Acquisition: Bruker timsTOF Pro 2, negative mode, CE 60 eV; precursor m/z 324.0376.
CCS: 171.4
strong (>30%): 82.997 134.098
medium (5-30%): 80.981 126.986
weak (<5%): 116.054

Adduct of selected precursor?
[M-H]-
What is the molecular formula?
C14H15NO4S2
Which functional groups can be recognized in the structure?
carboxylic acid, aniline nitrogen, sulfonamide, benzene ring, thiophene
Deduced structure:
CC(C)c1ccccc1NS(=O)(=O)c1cc(C(=O)O)cs1
What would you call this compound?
5-{[2-(propan-2-yl)phenyl]sulfamoyl}thiophene-3-carboxylic acid
